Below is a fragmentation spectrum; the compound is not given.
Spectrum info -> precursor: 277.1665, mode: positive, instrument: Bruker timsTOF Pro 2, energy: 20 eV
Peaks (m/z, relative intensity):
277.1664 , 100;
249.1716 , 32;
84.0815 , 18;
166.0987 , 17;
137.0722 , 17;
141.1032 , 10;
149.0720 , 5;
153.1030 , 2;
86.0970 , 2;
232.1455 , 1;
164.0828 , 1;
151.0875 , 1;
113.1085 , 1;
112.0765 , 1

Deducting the [M+H]+ adduct from the precursor gives 277.1665 - 1.0073 = 276.1592 Da.
Entry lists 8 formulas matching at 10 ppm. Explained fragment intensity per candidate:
C11H21FN4O3 -2.0 ppm, 62%
C14H20N4O2 +2.2 ppm, 100%
C12H25N2O3P -3.8 ppm, 48%
C13H25ClN2O2 -4.5 ppm, 31%
C9H21ClN8 +5.3 ppm, 69%
m/z 249.1716 is explained by C14H20N4O2 as C13H21N4O+; no subformula of C9H21ClN8 matches it.
Going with C14H20N4O2 here - most fragments fit it, +2.2 ppm off, RDBE 7.
Reading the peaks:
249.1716 C13H21N4O+, loss of carbon monoxide (CO)
166.0987 C8H12N3O+, loss of C6H9NO
141.1032 C7H13N2O+, loss of C7H8N2O
137.0722 C7H9N2O+, loss of C7H12N2O
84.0815 C5H10N+, loss of C9H11N3O2
Possible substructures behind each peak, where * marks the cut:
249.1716 *NCCCCC(*)N1CCc2ncnc(OC)c2C1
166.0987 *N1CCc2ncnc(OC)c2C1
This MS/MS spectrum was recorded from COc1ncnc2c1CN(C1CCCCNC1=O)CC2, which has the formula C14H20N4O2.
